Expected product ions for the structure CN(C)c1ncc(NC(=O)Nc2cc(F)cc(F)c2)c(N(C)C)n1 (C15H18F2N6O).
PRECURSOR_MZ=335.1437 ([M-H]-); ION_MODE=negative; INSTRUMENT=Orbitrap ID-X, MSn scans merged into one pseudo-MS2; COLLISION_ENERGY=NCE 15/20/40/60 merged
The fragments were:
87.0114 20
88.0192 43 C6H2N-
108.0255 23 C6H3FN-
128.0314 100 C6H4F2N-
